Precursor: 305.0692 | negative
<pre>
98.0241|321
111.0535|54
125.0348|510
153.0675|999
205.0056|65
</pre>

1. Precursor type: [M-H]-
2. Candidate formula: C15H15ClN2O3
3. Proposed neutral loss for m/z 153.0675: C8H5ClO
4. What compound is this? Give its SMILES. O=C1CC(N(C(=O)Cc2ccc(Cl)cc2)C2CC2)C(=O)N1
5. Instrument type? Bruker timsTOF Pro 2
6. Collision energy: 40 eV
7. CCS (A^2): 171.9
